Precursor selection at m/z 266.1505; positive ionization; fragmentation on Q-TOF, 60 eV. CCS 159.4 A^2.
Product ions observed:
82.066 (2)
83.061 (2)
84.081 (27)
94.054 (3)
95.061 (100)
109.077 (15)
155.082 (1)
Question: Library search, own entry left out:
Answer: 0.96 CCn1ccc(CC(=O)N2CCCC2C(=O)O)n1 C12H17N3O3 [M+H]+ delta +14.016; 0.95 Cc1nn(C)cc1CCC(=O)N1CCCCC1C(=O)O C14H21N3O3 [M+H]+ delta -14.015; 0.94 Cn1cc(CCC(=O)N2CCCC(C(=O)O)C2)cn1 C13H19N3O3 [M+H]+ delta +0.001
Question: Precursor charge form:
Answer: [M+H]+
Question: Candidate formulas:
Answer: C10H20FN3O4 (-2.1 ppm), C13H19N3O3 (+2.2 ppm), C11H21F2N3S (+3.0 ppm), C11H24NO4P (-4.0 ppm); 10 CHNOPSFCl formulas within 10 ppm
Question: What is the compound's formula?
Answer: C13H19N3O3
Question: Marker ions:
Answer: 84.081 = tetrahydropyridinium (piperidine type)
Question: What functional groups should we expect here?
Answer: carboxylic acid, amide, piperidine, pyrazole
Question: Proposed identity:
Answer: (2R)-1-[3-(1-methyl-1H-pyrazol-5-yl)propanoyl]piperidine-2-carboxylic acid
Question: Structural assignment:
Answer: Cn1nccc1CCC(=O)N1CCCCC1C(=O)O
